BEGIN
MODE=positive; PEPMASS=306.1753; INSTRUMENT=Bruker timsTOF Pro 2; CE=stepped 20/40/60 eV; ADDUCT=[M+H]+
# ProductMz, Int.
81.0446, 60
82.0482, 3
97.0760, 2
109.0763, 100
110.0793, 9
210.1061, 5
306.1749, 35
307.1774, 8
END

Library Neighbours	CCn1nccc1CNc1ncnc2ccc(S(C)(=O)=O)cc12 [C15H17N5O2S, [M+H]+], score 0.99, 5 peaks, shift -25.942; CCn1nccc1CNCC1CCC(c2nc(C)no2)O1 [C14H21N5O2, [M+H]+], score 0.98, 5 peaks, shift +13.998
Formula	C15H23N5S
Fragments	210.1061 C10H16N3S+; 109.0763 C6H9N2+; 81.0446 C4H5N2+
Rdbe	7
Name	5-(cyclohexylmethyl)-N-[(1-ethyl-1H-pyrazol-5-yl)methyl]-1,3,4-thiadiazol-2-amine
Smiles	CCn1nccc1CNc1nnc(CC2CCCCC2)s1
